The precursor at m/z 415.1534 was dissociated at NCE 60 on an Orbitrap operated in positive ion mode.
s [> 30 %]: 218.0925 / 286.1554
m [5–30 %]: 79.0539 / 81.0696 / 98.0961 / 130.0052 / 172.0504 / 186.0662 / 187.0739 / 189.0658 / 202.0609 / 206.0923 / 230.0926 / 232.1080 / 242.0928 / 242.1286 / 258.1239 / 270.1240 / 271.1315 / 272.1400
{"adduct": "[M+H]+", "formula": "C21H23ClN4O3", "smiles": "COc1cc2ncnc(N3CCC(COc4ccncc4Cl)CC3)c2cc1OC"}
